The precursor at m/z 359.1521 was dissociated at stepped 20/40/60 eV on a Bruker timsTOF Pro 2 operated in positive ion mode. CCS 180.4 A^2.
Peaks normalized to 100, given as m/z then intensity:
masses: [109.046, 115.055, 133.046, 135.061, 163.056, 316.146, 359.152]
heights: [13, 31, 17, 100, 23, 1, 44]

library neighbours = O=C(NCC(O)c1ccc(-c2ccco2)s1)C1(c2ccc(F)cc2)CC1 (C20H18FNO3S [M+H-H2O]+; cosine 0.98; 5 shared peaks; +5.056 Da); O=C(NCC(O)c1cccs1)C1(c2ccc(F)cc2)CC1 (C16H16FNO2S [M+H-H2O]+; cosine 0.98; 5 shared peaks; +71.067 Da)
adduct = [M+H]+
neutral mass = 358.1441
candidate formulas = C18H19FN4O3 (+2.0 ppm), C10H20F6N4O3 (+2.4 ppm), C14H27FO7S (-3.7 ppm), C13H26O11 (-7.5 ppm); 76 CHNOPSFCl formulas within 10 ppm
formula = C18H19FN4O3
fragments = 163.056 C10H8FO+; 135.061 C9H8F+; 133.046 C9H6F+; 109.046 C7H6F+
diagnostic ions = 109.046 = fluorobenzyl
rdbe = 11
smiles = Nc1nnc(C23COCC2CN(C(=O)C2(c4ccccc4F)CC2)C3)o1
